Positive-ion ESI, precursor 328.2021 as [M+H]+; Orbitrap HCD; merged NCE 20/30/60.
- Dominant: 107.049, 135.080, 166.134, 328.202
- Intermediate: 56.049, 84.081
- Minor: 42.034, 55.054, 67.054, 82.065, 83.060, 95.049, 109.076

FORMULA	C19H25N3O2
SMILES	c1cc(CC(=O)N2CCC(c3ccnn3C)CC2)ccc1OCC
